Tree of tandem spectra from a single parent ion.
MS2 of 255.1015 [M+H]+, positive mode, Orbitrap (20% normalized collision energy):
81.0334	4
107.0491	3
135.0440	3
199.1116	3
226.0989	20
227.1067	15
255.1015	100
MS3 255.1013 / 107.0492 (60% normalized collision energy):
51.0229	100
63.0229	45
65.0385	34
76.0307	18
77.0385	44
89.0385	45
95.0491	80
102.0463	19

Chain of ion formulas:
C16H15O3+, minus C9H8O2 gives C7H7O+
formula: C16H14O3
smiles: c1(C=C2CCCC(=Cc3ccco3)C2=O)ccco1
